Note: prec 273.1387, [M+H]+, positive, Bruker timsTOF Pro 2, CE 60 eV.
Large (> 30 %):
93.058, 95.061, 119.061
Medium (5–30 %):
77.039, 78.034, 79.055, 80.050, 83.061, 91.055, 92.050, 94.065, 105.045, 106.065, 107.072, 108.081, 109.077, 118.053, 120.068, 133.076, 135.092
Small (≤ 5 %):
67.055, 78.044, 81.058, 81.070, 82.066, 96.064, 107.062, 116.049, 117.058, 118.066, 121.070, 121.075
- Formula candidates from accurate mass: C11H20N4O2S (+2.7 ppm), C10H22ClFN2O3 (+4.1 ppm), C8H18F2N4O4 (+6.7 ppm); 17 CHNOPSFCl formulas within 10 ppm
- what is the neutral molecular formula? C11H20N4O2S
- What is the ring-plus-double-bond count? 4
- Which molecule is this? 3-[2-(1-methyl-1H-pyrazol-4-yl)pyrrolidin-1-yl]propane-1-sulfonamide
- Structure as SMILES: Cn1cc(C2CCCN2CCCS(N)(=O)=O)cn1
